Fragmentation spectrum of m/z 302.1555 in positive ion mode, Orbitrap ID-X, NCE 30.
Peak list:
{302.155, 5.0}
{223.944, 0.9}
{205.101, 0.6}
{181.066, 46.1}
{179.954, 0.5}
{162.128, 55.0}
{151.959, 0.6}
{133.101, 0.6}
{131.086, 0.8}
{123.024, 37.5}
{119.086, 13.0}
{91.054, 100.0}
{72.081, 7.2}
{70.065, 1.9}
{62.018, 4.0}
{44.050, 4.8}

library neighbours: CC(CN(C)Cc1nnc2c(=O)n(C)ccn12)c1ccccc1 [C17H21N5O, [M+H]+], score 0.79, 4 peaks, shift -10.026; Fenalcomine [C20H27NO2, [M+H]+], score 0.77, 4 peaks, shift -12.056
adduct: [M+H]+
neutral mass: 301.1478
candidate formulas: C9H23N3O8 (-1.0 ppm), C18H20FNO2 (+1.4 ppm), C12H26Cl2FN3 (-1.9 ppm); 12 CHNOPSFCl formulas within 5 ppm
formula: C18H20FNO2
precursor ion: C18H21FNO2+
fragments: 181.066 C10H10FO2+; 162.128 C11H16N+; 123.024 C7H4FO+; 119.086 C9H11+; 91.054 C7H7+
groups: ester; tertiary amine; benzene ring; aryl fluoride
smiles: CC(CN(C)Cc1ccccc1)OC(=O)c1ccc(F)cc1
name: 1-[benzyl(methyl)amino]propan-2-yl 4-fluorobenzoate
